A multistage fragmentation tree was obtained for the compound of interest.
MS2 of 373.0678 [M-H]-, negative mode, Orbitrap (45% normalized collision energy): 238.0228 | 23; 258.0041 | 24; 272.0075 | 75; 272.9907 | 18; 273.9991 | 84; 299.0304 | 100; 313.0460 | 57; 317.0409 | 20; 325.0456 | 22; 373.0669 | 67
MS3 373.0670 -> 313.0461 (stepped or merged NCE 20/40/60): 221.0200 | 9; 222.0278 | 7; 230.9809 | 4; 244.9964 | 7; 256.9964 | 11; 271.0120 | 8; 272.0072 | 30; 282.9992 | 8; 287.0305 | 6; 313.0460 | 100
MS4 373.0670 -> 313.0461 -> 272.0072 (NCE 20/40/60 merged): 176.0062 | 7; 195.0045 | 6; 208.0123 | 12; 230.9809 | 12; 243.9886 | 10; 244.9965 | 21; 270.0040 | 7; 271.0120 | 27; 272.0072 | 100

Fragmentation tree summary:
C15H13ClF3N4O2- -(C2H4O2)-> C13H9ClF3N4- -(C3H5)-> C10H4ClF3N4-
1. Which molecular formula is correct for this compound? C15H14ClF3N4O2
2. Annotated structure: Cc1[nH]c2c(N3CCOC(CO)C3)c(C#N)c(C(F)(F)F)nc2c1Cl
